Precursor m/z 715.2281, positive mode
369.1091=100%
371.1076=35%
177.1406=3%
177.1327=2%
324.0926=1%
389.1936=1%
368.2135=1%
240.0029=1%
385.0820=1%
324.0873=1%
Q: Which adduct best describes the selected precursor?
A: [2M+Na]+
Q: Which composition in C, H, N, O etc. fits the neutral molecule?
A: C17H19ClN4O2
Q: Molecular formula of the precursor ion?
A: C34H38Cl2N8NaO4+
Q: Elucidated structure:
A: CN(C)c1ccnc(C(=O)NC(C)(C(N)=O)c2cccc(Cl)c2)c1
Q: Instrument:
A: Bruker timsTOF Pro 2
Q: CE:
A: stepped 20/40/60 eV
Q: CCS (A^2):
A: 264.8
